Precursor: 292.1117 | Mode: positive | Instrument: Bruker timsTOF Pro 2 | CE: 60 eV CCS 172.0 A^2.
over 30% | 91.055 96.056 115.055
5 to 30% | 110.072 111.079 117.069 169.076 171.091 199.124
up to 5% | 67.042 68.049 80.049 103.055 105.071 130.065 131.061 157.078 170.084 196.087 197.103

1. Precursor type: [M+H]+
2. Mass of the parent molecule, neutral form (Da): 291.1041
3. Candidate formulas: C14H17N3O2S (+0.9 ppm), C19H14FNO (-5.2 ppm), C6H16ClF2N7O2 (+7.6 ppm); 35 CHNOPSFCl formulas within 10 ppm
4. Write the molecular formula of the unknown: C14H17N3O2S
5. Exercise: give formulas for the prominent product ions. 117.069 C9H9+; 115.055 C9H7+; 110.072 C5H8N3+; 96.056 C4H6N3+; 91.055 C7H7+
6. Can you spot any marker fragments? 91.055 = benzyl/tropylium
7. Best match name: N-(3-ethyl-1H-pyrazol-5-yl)-2,3-dihydro-1H-indene-5-sulfonamide
8. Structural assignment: C1Cc2ccc(S(=O)(=O)Nc3cc(CC)n[nH]3)cc2C1
